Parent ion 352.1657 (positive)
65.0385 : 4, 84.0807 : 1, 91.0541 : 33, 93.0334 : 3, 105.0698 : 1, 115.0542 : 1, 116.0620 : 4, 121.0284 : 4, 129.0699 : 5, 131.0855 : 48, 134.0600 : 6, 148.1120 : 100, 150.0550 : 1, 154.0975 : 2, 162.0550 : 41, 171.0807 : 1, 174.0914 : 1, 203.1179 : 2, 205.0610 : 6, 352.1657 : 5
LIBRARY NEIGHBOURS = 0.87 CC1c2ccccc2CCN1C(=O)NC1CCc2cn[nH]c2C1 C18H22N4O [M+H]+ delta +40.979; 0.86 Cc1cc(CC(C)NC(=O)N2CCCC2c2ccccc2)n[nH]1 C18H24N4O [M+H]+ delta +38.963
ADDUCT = [M+H]+
FORMULA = C20H21N3O3
RDBE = 12
SMILES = Cn1c(=O)oc2ccc(CNC(=O)NCC3CC3c3ccccc3)cc21
INSTRUMENT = Orbitrap ID-X
COLLISION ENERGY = merged NCE 15/20/60
